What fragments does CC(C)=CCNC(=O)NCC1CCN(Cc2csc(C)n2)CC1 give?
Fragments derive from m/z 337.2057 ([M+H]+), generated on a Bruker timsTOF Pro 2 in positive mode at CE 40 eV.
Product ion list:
strong (>30%): 252.117 112.022
medium (5-30%): 209.112
weak (<5%): 139.087 70.996
CCS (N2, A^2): 185.8
